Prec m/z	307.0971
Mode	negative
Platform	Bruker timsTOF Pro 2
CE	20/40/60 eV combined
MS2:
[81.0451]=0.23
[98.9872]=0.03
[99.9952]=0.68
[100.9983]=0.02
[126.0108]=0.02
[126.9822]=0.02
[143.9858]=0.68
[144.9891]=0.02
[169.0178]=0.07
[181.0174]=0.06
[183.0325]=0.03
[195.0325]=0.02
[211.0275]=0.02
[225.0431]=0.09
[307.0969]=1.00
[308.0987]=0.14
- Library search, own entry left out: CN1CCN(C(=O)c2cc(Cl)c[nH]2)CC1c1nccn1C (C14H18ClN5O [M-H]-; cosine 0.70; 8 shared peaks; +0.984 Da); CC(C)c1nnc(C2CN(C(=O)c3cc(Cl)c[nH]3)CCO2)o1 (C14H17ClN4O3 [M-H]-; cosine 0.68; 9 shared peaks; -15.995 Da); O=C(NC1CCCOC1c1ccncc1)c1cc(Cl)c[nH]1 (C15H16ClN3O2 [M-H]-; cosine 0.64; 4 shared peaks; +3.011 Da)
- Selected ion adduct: [M-H]-
- Molecular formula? C14H17ClN4O2
- Elemental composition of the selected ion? C14H16ClN4O2-
- How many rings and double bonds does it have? 8
- Propose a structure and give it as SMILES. Cc1cnn(CC2CN(C(=O)c3cc(Cl)c[nH]3)CCO2)c1
